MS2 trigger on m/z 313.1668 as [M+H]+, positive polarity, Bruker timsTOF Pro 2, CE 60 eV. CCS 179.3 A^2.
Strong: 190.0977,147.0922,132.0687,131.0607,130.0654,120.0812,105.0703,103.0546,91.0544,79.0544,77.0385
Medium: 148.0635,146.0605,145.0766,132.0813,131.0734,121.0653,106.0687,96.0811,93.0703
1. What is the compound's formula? C17H20N4O2
2. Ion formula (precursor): C17H21N4O2+
3. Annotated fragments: 105.0703 C8H9+, 103.0546 C8H7+, 77.0385 C6H5+
4. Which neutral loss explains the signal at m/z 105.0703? C9H12N4O2
5. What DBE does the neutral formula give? 10
6. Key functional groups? lactam; benzene ring
7. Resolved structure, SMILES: Cc1ccc(C)c(-n2cnc(=O)n2C2CCN(C3CC3)C2=O)c1
